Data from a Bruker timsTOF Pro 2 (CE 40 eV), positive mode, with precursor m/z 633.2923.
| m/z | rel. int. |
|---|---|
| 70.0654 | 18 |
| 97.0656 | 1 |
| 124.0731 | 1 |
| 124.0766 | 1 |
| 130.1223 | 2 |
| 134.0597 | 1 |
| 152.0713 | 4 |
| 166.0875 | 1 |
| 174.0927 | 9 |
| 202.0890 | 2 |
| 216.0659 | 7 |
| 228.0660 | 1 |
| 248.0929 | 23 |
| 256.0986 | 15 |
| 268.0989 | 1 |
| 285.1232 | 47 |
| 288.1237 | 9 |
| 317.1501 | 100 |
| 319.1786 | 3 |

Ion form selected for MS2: [2M+H]+. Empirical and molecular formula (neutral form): C17H20N2O4. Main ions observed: 317.1501 C17H21N2O4+; 285.1232 C16H17N2O3+; 256.0986 C15H14NO3+; 248.0929 C13H14NO4+; 70.0654 C4H8N+. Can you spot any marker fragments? 70.0654 = pyrrolinium (proline/pyrrolidine immonium). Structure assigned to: methyl 3-(1-cyclopropyl-5-oxopyrrolidine-3-amido)-4-methylbenzoate. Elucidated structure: COC(=O)c1ccc(C)c(NC(=O)C2CC(=O)N(C3CC3)C2)c1.
